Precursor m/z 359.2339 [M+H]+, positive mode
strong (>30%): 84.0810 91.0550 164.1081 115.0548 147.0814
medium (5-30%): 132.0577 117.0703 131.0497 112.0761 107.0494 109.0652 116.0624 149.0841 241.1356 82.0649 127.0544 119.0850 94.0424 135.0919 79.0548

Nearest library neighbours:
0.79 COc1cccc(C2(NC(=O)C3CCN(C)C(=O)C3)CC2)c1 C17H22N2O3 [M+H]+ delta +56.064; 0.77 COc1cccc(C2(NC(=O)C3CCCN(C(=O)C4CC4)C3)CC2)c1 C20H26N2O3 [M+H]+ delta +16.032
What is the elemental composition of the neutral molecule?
C21H30N2O3
Which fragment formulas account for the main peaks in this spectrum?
164.1081 C10H14NO+, 147.0814 C10H11O+, 132.0577 C9H8O+, 131.0497 C9H7O+, 117.0703 C9H9+, 115.0548 C9H7+, 91.0550 C7H7+, 84.0810 C5H10N+
Translate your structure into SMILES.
COc1cccc(C2(NC(=O)C3CCCN(C(=O)C(C)(C)C)C3)CC2)c1
Instrument:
Bruker timsTOF Pro 2
CE:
60 eV
Collision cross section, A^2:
186.1
